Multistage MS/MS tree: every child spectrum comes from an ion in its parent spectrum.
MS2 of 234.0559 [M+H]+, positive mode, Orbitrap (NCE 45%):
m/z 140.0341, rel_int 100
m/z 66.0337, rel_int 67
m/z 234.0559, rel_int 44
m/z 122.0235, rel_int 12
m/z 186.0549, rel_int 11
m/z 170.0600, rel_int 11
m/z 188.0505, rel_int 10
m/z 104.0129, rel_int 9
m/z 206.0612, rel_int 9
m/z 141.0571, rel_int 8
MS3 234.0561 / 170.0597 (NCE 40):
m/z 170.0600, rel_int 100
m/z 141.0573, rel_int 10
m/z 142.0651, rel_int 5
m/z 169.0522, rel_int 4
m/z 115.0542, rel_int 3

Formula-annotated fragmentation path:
C12H9FNO3+, minus CHFO2 gives C11H8NO+
MolecularFormula:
C12H8FNO3
Which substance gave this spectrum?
4-pyridinecarboxylic acid,2-(2-fluorophenoxy)-
Give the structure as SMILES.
O=C(O)c1ccnc(Oc2ccccc2F)c1
